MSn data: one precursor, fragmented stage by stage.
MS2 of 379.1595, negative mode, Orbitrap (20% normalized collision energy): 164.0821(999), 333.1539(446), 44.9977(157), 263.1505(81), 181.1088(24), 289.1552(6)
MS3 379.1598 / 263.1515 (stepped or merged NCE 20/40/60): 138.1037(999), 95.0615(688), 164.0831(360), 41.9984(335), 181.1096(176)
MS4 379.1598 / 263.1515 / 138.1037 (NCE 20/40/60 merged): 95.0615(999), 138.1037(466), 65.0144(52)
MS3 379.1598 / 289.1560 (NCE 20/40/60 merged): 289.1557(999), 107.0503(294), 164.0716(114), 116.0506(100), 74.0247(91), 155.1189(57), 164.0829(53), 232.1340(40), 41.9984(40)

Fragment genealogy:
C15H22F3N4O4-, minus C2H3F3O2 gives C13H19N4O2-, minus C6H7NO2 gives C7H12N3-
adduct: [M+HCOO]-
formula: C14H21F3N4O2
smiles: Cc1cc(CC(C)NC(=O)N2CCC(O)(C(F)(F)F)CC2)n[nH]1
